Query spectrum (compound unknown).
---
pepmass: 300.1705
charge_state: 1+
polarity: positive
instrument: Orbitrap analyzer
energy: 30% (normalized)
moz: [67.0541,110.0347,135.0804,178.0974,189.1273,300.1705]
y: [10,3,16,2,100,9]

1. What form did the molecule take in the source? [M+H]+
2. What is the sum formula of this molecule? C17H21N3O2
3. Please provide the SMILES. COc1cc(C2(C(=O)Nc3cn[nH]c3)CCCC2)ccc1C
